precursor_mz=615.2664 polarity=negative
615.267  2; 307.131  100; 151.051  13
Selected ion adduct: [2M-H]-
Suggest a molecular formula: C15H20N2O5
Which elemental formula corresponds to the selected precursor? C30H39N4O10-
SMILES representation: Cn1cc(C(=O)NCC(C(=O)O)C2CCOCC2)ccc1=O
Instrument: Bruker timsTOF Pro 2
Energy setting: stepped 20/40/60 eV
CCS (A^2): 237.2
